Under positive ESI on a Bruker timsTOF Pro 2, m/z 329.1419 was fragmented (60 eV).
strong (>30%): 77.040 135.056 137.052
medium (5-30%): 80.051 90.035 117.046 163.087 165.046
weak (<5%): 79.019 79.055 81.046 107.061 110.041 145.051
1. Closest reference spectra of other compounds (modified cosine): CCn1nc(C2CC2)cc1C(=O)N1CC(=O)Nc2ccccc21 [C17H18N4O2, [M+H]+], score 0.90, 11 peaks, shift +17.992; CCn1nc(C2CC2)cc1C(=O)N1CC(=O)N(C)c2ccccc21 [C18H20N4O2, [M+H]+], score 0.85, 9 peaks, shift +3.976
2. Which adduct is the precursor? [M+H]+
3. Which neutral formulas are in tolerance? C8H19F2N8O2P (+2.9 ppm), C17H17FN4O2 (+3.3 ppm), C13H26Cl2N2O3 (+7.8 ppm), C16H25ClN2OS (-9.1 ppm); 51 CHNOPSFCl formulas within 10 ppm
4. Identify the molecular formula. C17H17FN4O2
5. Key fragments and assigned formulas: 165.046 C8H6FN2O+; 137.052 C7H6FN2+; 110.041 C6H5FN+
6. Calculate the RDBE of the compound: 11
7. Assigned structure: CCn1nc(C2CC2)cc1C(=O)N1CC(=O)Nc2c(F)cccc21
